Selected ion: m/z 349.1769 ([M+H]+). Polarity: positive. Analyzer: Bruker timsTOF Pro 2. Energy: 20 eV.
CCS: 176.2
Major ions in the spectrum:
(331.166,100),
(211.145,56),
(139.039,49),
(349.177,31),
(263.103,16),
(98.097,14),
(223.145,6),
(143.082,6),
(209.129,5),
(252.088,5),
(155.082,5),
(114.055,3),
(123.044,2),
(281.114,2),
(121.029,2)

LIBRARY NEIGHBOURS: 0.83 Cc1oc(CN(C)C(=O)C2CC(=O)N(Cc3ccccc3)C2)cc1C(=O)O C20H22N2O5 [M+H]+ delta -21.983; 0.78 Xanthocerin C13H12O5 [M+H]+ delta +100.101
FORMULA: C18H24N2O5
FRAGMENTS: 331.166 C18H23N2O4+, 263.103 C13H15N2O4+, 223.145 C12H19N2O2+, 211.145 C11H19N2O2+, 209.129 C11H17N2O2+, 143.082 C6H11N2O2+, 139.039 C7H7O3+, 98.097 C6H12N+
NEUTRAL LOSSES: H2O (water) to 331.166
SMILES: Cc1oc(CN(C)C(=O)C2CC(=O)N(C3CCCC3)C2)cc1C(=O)O
